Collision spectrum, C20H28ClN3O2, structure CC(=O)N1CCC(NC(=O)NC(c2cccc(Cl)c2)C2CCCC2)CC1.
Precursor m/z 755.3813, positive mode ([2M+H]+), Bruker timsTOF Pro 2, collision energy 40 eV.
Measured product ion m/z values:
STRONG, 30-100%: 143.1184 [C7H15N2O+], 169.0975 [C8H13N2O2+], 186.1243 [C8H16N3O2+], 193.0789 [C12H14Cl+]. MEDIUM, 5-30%: 378.1949 [C20H29ClN3O2+].
